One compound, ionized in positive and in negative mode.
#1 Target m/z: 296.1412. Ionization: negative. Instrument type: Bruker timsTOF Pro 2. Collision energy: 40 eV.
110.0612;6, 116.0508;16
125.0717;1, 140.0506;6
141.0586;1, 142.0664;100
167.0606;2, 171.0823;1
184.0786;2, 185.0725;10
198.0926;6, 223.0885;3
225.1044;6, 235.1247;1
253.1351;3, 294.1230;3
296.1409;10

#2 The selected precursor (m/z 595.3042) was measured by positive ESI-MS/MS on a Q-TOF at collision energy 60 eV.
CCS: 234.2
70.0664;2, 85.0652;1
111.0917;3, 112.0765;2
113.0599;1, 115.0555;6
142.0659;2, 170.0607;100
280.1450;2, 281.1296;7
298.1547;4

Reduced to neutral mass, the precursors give 297.1485 from 296.1412 as [M-H]-; 297.1485 from 595.3042 as [2M+H]+.
{"formula": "C17H19N3O2", "fragments": "from the [2M+H]+ precursor, 298.1547 C17H20N3O2+, 281.1296 C17H17N2O2+, 170.0607 C11H8NO+, 115.0555 C9H7+, 111.0917 C6H11N2+", "smiles": "CC1NC(=O)CCC1NC(=O)c1ccc(C2(C#N)CC2)cc1"}
